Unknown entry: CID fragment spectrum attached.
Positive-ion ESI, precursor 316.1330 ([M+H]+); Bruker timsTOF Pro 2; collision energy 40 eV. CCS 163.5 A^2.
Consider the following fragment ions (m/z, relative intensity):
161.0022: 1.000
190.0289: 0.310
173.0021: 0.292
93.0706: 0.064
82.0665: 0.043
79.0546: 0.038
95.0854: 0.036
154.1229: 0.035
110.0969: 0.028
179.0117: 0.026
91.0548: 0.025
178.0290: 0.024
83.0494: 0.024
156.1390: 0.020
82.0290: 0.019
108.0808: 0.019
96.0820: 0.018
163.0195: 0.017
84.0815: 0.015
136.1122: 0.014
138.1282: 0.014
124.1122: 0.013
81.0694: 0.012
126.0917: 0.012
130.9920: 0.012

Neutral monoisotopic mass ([M+H]+): 316.1330 - 1.0073 = 315.1257 Da
Filtering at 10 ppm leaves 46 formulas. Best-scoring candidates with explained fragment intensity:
C13H21N3O4S +1.4 ppm, 99%
C11H23F2N3OS2 +2.1 ppm, 91%
C11H23FNO6P +3.2 ppm, 91%
C10H19F2N3O6 +4.9 ppm, 91%
C13H21N3O4S (+1.4 ppm, RDBE 5) gives the best fit to the product ions.
Proposed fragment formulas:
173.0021 C5H5N2O3S+, loss of C8H17NO
161.0022 C4H5N2O3S+, loss of C9H17NO
93.0706 C7H9+, loss of C6H13N3O4S
82.0665 C5H8N+, loss of C8H14N2O4S
79.0546 C6H7+, loss of C7H15N3O4S
Here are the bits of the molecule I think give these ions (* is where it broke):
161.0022 *S(=O)(=O)c1c(N)noc1C
82.0665 *C1CCN(*)CC1
This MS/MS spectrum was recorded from Cc1onc(N)c1S(=O)(=O)N1CCC(C2CCCO2)CC1, which has the formula C13H21N3O4S.
